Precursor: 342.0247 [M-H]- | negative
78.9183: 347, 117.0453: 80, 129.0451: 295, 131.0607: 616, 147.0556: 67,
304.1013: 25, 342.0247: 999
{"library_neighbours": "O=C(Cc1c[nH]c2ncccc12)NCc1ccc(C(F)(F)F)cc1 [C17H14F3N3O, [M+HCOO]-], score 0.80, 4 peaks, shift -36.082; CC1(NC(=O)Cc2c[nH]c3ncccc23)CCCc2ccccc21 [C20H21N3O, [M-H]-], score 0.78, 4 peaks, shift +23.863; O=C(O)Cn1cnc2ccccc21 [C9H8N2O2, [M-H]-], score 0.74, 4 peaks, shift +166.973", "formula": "C16H14BrN3O", "diagnostic_ions": "78.9183 = bromide", "smiles": "c1ccc(Br)cc1CNC(=O)Cc1c[nH]c2ncccc12", "name": "N-[(3-BROMOPHENYL)METHYL]-2-{1H-PYRROLO[2,3-B]PYRIDIN-3-YL}ACETAMIDE", "instrument": "Orbitrap ID-X", "collision_energy": "merged NCE 20/45/60"}
